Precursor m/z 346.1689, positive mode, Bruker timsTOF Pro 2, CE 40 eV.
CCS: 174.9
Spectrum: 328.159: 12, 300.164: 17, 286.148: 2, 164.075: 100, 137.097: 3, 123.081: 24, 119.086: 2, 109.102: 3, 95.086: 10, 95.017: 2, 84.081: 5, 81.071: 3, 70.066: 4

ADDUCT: [M+H]+
FORMULA: C16H27NO5S
GROUPS: carboxylic acid; amide; pyrrolidine
SMILES: CS(=O)(=O)CC1CCCN1C(=O)CC1(CC(=O)O)CCCCC1
